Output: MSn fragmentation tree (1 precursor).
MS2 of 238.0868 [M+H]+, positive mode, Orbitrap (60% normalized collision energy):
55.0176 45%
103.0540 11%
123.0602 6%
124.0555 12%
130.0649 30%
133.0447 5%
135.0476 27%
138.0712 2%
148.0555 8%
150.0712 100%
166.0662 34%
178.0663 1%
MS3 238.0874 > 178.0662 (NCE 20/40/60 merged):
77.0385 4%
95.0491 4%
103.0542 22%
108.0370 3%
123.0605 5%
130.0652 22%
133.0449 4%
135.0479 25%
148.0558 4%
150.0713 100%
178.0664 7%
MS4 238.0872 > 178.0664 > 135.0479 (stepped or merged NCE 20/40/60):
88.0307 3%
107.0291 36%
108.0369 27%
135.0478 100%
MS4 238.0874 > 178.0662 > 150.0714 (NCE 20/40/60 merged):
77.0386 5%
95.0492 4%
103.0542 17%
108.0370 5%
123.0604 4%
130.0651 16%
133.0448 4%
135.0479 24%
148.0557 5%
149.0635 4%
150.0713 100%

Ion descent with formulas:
C12H13FNO3+ -(C2H4O2)-> C10H9FNO+ -(C2H3O)-> C8H6FN+
C12H13FNO3+ -(C2H4O2)-> C10H9FNO+ -(CO)-> C9H9FN+
Empirical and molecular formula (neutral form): C12H12FNO3. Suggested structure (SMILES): O=C(O)CCN1C(=O)CCc2cc(F)ccc21.
